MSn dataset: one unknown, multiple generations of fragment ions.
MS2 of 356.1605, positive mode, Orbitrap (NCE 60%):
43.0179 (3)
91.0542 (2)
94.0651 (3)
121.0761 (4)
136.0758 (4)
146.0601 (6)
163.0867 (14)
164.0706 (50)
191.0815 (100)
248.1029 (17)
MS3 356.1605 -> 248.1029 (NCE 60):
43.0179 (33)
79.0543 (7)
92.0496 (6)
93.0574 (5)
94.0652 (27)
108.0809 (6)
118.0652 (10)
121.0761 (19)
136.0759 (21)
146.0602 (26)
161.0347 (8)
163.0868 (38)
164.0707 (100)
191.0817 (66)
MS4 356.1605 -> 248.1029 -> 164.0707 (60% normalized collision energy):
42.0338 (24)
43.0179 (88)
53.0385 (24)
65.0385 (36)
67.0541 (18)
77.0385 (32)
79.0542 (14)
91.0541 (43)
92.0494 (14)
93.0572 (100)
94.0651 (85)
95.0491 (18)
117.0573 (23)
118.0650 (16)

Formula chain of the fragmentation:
C19H22N3O4+ -(C7H8O)-> C12H14N3O3+
Ionization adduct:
[M+H]+
MolecularFormula:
C19H21N3O4
Structural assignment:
COc1ccc(C2=C(C(C)=O)C(C)Nc3c2c(=O)n(C)c(=O)n3C)cc1
